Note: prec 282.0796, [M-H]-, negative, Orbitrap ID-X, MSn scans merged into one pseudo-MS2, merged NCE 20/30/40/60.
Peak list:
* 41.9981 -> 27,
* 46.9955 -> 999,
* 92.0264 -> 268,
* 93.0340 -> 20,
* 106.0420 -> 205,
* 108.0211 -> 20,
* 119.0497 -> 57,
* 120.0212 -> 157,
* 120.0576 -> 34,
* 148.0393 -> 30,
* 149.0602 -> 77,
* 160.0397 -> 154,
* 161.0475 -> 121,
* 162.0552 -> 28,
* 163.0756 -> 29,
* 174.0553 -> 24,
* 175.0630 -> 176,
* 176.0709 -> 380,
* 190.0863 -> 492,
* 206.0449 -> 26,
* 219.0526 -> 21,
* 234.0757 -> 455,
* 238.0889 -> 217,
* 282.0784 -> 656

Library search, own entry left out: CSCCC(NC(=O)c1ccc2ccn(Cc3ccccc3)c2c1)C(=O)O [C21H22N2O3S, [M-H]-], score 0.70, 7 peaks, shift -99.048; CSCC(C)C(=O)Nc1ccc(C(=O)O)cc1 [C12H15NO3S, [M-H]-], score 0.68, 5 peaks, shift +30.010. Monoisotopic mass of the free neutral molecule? 283.0878. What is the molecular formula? C13H17NO4S. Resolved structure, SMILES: COc1ccc(C(=O)NC(CCSC)C(=O)O)cc1.
